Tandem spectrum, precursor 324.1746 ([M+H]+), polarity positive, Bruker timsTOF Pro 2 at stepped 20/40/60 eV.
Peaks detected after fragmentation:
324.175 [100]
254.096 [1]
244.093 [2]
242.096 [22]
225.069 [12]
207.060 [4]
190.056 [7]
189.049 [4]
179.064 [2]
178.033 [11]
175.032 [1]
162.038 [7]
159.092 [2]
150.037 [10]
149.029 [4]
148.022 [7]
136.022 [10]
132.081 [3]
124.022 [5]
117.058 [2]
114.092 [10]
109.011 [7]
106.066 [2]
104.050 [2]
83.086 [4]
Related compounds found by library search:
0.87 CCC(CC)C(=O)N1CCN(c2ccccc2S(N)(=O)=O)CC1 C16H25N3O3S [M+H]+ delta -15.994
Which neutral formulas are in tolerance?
C13H26FN3O3S (-1.8 ppm), C16H25N3O2S (+1.8 ppm), C21H22FNO (-3.8 ppm), C12H25N3O7 (-6.0 ppm), C13H29N3O2S2 (-8.7 ppm); 27 CHNOPSFCl formulas within 10 ppm
Suggest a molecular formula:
C16H25N3O2S
Identify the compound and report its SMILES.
CCC1CC1CN1CCN(c2ccccc2S(N)(=O)=O)CC1
